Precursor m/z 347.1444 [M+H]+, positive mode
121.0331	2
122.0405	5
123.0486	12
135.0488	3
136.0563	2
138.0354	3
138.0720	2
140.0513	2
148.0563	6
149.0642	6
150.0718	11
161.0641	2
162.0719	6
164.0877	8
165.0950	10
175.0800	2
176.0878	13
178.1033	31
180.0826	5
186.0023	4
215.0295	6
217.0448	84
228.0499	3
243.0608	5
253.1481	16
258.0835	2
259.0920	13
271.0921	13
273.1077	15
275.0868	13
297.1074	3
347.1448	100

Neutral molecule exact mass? 346.1363. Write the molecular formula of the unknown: C15H23FN2O4S. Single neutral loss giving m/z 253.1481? CH4NO2S. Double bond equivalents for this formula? 5. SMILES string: CNS(=O)(=O)c1ccc(N2CC(COC)OC(C)(C)C2)c(F)c1. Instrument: Bruker timsTOF Pro 2. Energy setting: 20/40/60 eV combined. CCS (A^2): 184.9.
